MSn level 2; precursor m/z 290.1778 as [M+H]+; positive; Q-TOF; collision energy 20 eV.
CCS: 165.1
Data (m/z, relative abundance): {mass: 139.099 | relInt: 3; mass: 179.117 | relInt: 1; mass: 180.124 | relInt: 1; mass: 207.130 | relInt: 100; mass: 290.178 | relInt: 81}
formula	C15H20FN5
fragments	207.130 C12H16FN2+
smiles	c1(CN2CCN(Cc3cccc(F)c3)CC2)n[nH]c(C)n1
